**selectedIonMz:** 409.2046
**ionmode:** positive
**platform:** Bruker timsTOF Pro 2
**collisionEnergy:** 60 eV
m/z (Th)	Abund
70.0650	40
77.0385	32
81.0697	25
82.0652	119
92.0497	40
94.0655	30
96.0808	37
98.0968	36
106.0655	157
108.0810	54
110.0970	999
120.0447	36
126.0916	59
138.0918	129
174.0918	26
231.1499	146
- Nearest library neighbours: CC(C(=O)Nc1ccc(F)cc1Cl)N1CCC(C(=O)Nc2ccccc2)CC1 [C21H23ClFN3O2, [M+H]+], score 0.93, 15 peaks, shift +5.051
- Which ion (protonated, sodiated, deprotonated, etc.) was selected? [M+H]+
- Which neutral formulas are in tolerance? C10H24F4N10O3 (+1.0 ppm), C23H25FN4O2 (+2.9 ppm), C11H31F2N8O2PS (-5.7 ppm); 106 CHNOPSFCl formulas within 10 ppm
- Which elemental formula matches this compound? C23H25FN4O2
- Degrees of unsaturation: 13
- Functional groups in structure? amide; tertiary amine; benzene ring; piperidine; aryl fluoride
- Which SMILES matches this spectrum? C1(C(=O)Nc2ccccc2)CCCN(C(C)c2nc(-c3ccc(C)c(F)c3)no2)C1
